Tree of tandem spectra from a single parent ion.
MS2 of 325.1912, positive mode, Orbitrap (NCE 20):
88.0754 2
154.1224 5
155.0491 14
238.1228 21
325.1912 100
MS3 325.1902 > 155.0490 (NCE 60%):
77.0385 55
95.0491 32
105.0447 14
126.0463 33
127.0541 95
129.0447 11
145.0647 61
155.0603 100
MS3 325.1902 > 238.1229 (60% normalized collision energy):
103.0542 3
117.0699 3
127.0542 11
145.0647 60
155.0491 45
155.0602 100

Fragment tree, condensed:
C20H25N2O2+ -(C9H18N2O)-> C11H7O+
C20H25N2O2+ -(C4H9NO)-> C16H16NO+
ADDUCT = [M+H]+
FORMULA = C20H24N2O2
SMILES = c12ccccc1cccc2C(=O)NCC1(N2CCOCC2)CCC1
